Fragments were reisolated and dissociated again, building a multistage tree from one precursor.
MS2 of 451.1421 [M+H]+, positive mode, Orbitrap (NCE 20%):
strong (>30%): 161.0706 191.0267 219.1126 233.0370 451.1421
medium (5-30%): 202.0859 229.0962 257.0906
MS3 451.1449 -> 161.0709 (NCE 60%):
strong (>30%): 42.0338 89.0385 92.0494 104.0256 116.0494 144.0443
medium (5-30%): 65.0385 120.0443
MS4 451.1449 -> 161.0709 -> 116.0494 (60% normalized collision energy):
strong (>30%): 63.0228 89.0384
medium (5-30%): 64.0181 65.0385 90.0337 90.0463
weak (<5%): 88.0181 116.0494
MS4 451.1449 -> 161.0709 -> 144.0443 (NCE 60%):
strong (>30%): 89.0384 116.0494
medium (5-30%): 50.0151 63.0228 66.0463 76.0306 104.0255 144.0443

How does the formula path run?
C23H23N4O4S+ -(C14H14N2O3S)-> C9H9N2O+ -(CH3NO)-> C8H6N+
C23H23N4O4S+ -(C14H14N2O3S)-> C9H9N2O+ -(H3N)-> C9H6NO+
What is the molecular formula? C23H22N4O4S. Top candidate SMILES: COC(=O)C(Cc1c[nH]c2ccccc12)NC(=O)CSCc1nc(=O)c2ccccc2[nH]1.
